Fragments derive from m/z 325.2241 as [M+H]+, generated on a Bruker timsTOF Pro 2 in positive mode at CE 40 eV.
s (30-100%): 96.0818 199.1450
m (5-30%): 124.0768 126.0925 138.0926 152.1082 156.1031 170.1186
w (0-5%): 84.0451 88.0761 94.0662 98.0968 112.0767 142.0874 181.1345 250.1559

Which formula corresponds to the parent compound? C16H28N4O3
Best-matching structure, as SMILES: CC(O)CNC(=O)C1CCN(Cc2noc(C(C)(C)C)n2)CC1
